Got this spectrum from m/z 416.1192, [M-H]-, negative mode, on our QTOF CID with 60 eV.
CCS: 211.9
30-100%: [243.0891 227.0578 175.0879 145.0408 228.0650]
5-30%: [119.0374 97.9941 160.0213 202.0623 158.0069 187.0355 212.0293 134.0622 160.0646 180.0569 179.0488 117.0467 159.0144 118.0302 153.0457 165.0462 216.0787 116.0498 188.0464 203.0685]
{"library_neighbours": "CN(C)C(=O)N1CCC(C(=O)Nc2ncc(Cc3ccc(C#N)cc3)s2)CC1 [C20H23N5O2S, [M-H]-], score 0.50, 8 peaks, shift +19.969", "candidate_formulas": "C14H21ClFN9OS (+0.6 ppm), C22H19N5O2S (+1.3 ppm), C12H25FN5O6PS (+4.2 ppm), C14H24FNO12 (-4.3 ppm), C17H25FN3O4PS (-5.4 ppm); 178 CHNOPSFCl formulas within 10 ppm", "formula": "C22H19N5O2S", "fragments": "212.0293 C11H6N3S-; 202.0623 C10H8N3O2-; 175.0879 C10H11N2O-; 145.0408 C8H5N2O-; 97.9941 C3H2N2S-", "smiles": "Cc1noc2nc(C(C)C)cc(C(=O)Nc3ncc(Cc4ccc(C#N)cc4)s3)c12"}
